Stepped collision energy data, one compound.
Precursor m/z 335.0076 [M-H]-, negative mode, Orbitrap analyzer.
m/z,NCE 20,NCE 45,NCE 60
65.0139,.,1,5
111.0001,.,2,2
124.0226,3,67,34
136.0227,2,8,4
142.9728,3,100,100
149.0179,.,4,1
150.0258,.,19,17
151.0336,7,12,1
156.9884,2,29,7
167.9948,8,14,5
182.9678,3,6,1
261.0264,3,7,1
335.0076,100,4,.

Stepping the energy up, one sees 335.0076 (C15H12ClN2OS2-) lose its lead to 142.9728 (C6H4ClS-).
fragments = 167.9948 C7H6NS2-; 156.9884 C7H6ClS-; 151.0336 C7H7N2S-; 150.0258 C7H6N2S-; 142.9728 C6H4ClS-; 124.0226 C6H6NS-
formula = C15H13ClN2OS2
smiles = Cc1sc(NC(=O)CSc2ccc(Cl)cc2)c(C#N)c1C
